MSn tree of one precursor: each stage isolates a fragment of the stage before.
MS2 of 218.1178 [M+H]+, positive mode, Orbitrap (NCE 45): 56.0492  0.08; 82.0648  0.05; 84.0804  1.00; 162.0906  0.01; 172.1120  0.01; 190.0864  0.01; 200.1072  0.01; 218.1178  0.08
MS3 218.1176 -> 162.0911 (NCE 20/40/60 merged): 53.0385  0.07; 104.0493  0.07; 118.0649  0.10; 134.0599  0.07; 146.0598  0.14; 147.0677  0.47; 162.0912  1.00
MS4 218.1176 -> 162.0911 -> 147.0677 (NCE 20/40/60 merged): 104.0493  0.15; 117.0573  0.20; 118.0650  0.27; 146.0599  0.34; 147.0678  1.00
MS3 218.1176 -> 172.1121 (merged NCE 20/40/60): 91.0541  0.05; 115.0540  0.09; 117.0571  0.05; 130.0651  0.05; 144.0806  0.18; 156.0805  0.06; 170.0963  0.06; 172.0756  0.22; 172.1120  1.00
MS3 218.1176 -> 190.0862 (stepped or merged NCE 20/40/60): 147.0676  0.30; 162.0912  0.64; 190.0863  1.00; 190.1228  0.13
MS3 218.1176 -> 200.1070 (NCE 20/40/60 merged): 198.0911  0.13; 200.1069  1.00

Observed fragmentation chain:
C13H16NO2+ -(C3H4O)-> C10H12NO+ -(CH3)-> C9H9NO+
C13H16NO2+ -(CH2O2)-> C12H14N+
C13H16NO2+ -(C2H4)-> C11H12NO2+
C13H16NO2+ -(H2O)-> C13H14NO+
{"formula": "C13H15NO2", "smiles": "C1=CC2=CC(=O)OC23CC1N1CCCCC13"}
